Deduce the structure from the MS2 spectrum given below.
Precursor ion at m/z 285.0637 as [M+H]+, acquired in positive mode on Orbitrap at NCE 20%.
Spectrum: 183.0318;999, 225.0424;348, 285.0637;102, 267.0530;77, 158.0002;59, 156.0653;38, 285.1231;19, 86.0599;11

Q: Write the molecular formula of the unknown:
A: C12H13ClN2O4
Q: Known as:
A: 2-[4-(5-chloropyridine-2-carbonyl)morpholin-3-yl]acetic acid
Q: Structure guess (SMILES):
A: C(=O)(c1ccc(Cl)cn1)N1CCOCC1CC(=O)O
